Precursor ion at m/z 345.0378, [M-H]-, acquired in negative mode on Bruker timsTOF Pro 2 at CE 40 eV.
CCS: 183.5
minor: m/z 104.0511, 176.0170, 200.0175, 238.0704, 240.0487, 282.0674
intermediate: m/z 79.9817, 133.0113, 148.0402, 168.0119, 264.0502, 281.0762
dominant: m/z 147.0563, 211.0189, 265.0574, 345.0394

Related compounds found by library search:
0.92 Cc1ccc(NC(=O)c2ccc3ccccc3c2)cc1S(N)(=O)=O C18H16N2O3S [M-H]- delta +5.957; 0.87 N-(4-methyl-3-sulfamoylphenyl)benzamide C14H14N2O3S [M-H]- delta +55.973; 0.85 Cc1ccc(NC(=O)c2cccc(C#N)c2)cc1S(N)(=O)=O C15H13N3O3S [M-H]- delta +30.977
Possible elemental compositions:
C11H17F2O6PS (-0.2 ppm), C9H11F4N4O4P (-0.9 ppm), C16H14N2O3S2 (+1.4 ppm), C12H10F3N4O3P (+2.4 ppm); 132 CHNOPSFCl formulas within 10 ppm
MolecularFormula:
C16H14N2O3S2
How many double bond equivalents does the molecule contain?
11
2D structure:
C(=O)(Nc1ccc(C)c(S(N)(=O)=O)c1)c1ccc2sccc2c1
